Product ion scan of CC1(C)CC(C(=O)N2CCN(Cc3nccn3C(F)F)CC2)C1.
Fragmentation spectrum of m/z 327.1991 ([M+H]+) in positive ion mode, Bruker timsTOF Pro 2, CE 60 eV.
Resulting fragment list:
peak 99.0920 1.00 / peak 83.0862 0.23 / peak 70.0658 0.14 / peak 84.0682 0.13 / peak 154.1227 0.07 / peak 124.0764 0.05 / peak 180.1379 0.05
